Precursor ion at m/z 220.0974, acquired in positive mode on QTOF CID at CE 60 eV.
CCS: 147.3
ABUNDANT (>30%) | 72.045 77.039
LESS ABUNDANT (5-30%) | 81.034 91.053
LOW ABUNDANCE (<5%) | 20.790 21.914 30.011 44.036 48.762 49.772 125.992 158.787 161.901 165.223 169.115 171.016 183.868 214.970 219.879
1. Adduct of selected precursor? [M+H-CH3OH]+
2. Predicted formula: C13H17NO4
3. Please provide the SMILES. c1cc(C(=O)O)ccc1CNC(=O)C(C)(C)OC
